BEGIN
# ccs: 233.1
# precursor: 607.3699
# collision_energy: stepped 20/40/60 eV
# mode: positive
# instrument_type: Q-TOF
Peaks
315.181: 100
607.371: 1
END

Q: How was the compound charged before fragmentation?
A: [2M+Na]+
Q: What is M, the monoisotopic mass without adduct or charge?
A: 292.1899
Q: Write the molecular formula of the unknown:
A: C15H24N4O2
Q: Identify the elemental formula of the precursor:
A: C30H48N8NaO4+
